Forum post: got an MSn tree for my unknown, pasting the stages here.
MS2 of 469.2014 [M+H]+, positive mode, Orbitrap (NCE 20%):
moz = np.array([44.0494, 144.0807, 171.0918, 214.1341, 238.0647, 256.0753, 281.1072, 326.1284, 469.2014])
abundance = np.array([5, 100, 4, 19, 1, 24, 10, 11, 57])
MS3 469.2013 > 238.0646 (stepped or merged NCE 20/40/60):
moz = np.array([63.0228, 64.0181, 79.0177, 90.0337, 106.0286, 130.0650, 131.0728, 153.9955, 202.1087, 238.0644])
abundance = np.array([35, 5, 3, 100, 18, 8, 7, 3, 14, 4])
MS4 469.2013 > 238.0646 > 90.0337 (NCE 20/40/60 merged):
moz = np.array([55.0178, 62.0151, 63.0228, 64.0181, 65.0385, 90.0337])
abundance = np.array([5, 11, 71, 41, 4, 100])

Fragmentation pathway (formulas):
C23H29N6O3S+ -(C13H17N3O)-> C10H12N3O2S+
Which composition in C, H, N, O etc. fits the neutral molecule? C23H28N6O3S
Structure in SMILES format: CCC(C)n1nnc2cc(S(=O)(=O)N(C)CC(=O)NCCc3c[nH]c4ccccc34)ccc21
